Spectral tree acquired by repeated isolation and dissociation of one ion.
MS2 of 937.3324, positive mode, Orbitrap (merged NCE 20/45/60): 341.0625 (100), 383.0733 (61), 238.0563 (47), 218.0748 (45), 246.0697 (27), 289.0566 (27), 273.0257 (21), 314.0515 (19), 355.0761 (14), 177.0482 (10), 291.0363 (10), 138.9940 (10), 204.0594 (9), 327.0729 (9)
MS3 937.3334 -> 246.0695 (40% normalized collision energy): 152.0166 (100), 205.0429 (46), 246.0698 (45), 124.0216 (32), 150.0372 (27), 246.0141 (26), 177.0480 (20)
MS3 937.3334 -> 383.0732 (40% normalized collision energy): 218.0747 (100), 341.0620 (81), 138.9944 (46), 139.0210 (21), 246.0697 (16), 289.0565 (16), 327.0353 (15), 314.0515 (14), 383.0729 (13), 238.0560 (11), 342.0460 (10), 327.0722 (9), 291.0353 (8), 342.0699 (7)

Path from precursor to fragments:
C48H55Cl2N10O2S2+ -(C29H39ClN6OS)-> C19H16ClN4OS+
adduct: [M+H]+
formula: C48H54Cl2N10O2S2
class: Organoheterocyclic compounds / Thienodiazepines
smiles: Cc1sc2c(c1C)C(c1ccc(Cl)cc1)=NC(CC(=O)NCCCCCCCCCCNC(=O)CC1N=C(c3ccc(Cl)cc3)c3c(sc(C)c3C)-n3c(C)nnc31)c1nnc(C)n1-2
